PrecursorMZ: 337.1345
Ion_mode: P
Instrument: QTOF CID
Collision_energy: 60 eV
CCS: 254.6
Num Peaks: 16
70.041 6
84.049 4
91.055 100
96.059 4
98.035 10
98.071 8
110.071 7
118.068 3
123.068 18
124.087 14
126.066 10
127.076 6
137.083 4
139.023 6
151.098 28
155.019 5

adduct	[M+H]+
formula	C15H20N4O3S
smiles	CCn1cnnc1C1CN(S(=O)(=O)c2ccc(C)cc2)CCO1
